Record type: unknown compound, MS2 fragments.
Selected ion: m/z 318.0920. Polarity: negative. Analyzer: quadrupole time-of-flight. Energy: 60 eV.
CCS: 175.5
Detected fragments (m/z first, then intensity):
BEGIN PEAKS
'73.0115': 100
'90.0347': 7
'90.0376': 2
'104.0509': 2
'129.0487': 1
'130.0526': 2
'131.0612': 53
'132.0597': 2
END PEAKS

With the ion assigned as [M-H]-, the free molecule has mass 318.0920 + 1.0073 = 319.0993.
Formula: C15H17N3O3S, +0.7 ppm, RDBE 9 (one of 60 candidates at 10 ppm).
Here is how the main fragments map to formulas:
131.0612 C8H7N2-, loss of C7H9NO3S
90.0347 C6H4N-, loss of C9H12N2O3S
73.0115 C3H5S-, loss of C12H11N3O3
Pieces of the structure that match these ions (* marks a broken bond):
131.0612 *c1cn2c(C)cccc2n1
73.0115 *CCSC*
Everything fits Cc1cccc2nc(C(=O)N3CCSCC3CC(=O)O)cn12, a C15H17N3O3S molecule.
